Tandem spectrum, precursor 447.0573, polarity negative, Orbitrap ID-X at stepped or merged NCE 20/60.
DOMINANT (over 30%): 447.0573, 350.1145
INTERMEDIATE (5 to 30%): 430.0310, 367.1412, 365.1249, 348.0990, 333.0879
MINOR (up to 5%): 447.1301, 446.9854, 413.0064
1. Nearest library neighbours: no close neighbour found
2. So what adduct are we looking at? [M-H]-
3. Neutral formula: C20H16N8Se
4. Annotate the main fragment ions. 430.0310 C20H12N7Se-, 413.0064 C20H9N6Se-
5. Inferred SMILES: N=C(N)c1ccc2nc(-c3ccc(-c4nc5ccc(C(=N)N)cc5[nH]4)[se]3)[nH]c2c1
